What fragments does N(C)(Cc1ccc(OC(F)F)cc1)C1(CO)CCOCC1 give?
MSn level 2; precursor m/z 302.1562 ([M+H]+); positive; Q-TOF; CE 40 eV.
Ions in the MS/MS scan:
      m/z intensité attribution
  67.0547         2     C5H7+
  77.0387         2     C6H5+
  79.0546         2     C6H7+
  97.0653         8    C6H9O+
 107.0497        89    C7H7O+
 157.0466       100  C8H7F2O+
